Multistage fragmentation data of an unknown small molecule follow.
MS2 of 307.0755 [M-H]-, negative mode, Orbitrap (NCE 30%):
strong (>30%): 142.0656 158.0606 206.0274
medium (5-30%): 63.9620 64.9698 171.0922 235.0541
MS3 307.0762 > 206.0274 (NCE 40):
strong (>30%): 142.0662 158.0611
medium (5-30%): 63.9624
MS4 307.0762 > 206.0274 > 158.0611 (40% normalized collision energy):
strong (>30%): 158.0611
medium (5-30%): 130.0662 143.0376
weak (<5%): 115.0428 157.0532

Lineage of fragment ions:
C14H15N2O4S- -(C4H7NO2)-> C10H8NO2S- -(OS)-> C10H8NO-
Provide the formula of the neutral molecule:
C14H16N2O4S
Resolved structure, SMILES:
Cc1cc(S(=O)(=O)N(C)C(C)C(=O)O)c2ncccc2c1
